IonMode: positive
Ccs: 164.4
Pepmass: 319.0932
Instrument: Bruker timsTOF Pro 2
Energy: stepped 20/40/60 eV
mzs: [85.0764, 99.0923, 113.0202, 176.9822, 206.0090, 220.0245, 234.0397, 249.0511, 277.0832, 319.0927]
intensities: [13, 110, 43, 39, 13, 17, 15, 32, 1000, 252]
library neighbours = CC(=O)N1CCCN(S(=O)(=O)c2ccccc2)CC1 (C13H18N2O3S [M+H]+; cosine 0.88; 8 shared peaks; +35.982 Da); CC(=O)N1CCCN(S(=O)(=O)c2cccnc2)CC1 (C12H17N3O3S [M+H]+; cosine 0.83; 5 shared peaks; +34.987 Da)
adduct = [M+H]+
formula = C13H16F2N2O3S
fragments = 277.0832 C11H15F2N2O2S+; 113.0202 C6H3F2+; 99.0923 C5H11N2+
smiles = CC(=O)N1CCCN(S(=O)(=O)c2cc(F)cc(F)c2)CC1
